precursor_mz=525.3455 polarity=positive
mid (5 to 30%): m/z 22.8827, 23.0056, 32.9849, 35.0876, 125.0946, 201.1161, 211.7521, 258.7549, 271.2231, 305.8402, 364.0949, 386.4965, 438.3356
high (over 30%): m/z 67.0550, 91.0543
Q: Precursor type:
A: [2M+H]+
Q: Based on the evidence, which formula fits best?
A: C15H22N2O2
Q: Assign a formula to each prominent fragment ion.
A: 125.0946 C8H13O+; 91.0543 C7H7+; 67.0550 C5H7+
Q: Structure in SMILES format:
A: c1(CNC(=O)C2CC2C2CCCCC2)nocc1C
Q: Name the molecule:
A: 2-cyclohexyl-N-[(4-methyl-1,2-oxazol-3-yl)methyl]cyclopropane-1-carboxamide
Q: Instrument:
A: Bruker timsTOF Pro 2
Q: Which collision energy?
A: 60 eV
Q: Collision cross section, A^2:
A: 227.9
